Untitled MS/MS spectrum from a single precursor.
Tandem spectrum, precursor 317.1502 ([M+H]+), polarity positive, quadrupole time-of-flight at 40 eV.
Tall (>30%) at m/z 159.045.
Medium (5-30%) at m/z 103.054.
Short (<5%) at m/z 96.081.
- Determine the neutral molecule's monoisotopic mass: 316.1423
- Fragmentation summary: 159.045 C10H7O2+; 103.054 C8H7+
- Which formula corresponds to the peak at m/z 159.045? C10H7O2+
- Elemental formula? C17H20N2O4
- Output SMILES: Cc1c(C(=O)N2CCCC(O)(CC(N)=O)C2)oc2ccccc12
